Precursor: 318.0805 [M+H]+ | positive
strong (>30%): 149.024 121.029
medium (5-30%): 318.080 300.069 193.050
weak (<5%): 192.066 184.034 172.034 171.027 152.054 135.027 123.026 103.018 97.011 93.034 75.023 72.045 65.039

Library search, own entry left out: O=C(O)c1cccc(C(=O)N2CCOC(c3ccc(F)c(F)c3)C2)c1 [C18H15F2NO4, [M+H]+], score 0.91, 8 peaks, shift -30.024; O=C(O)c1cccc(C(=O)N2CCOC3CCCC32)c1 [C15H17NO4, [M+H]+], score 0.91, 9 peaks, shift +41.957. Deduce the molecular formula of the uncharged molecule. C16H15NO4S. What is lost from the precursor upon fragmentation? H2O (water) to 300.069. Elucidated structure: O=C(O)c1cccc(C(=O)N2CCOC(c3ccsc3)C2)c1. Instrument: Bruker timsTOF Pro 2. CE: stepped 20/40/60 eV. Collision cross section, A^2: 175.4.
